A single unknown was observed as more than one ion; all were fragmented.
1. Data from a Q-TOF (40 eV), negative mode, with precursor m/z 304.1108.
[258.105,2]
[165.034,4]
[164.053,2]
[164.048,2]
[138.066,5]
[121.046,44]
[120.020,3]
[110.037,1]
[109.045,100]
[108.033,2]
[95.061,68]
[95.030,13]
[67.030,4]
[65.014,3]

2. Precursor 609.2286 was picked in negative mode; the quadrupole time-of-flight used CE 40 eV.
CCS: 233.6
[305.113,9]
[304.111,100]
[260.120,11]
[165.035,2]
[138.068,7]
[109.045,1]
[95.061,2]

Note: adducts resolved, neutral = 305.1181 from 304.1108 as [M-H]-, 305.1179 from 609.2286 as [2M-H]-.
Best-fit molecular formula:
C15H16FN3O3
Note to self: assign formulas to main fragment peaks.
from the [2M-H]- precursor, 304.111 C15H15FN3O3-, 260.120 C14H15FN3O-, 138.068 C6H8N3O-
Suggested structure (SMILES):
CCn1cc(C(=O)NC(Cc2ccc(F)cc2)C(=O)O)cn1
Proposed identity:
2-[(1-ethyl-1H-pyrazol-4-yl)formamido]-3-(4-fluorophenyl)propanoic acid
